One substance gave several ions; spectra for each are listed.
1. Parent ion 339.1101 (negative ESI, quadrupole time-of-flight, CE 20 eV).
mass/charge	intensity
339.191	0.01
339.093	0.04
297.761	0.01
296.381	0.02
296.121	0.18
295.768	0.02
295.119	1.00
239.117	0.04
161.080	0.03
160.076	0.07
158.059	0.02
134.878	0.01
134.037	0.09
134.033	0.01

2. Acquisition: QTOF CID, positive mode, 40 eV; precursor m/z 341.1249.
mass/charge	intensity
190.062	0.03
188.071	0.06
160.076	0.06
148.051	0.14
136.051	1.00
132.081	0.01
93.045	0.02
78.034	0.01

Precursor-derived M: 340.1174 from 339.1101 as [M-H]-; 340.1176 from 341.1249 as [M+H]+.
{"formula": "C17H16N4O4", "fragments": "from the [M-H]- precursor, 295.119 C16H15N4O2-, 160.076 C10H10NO-, 134.037 C6H4N3O-", "smiles": "n1(CCC(=O)Nc2cccc(CC(=O)O)c2)nc2ccccn2c1=O"}
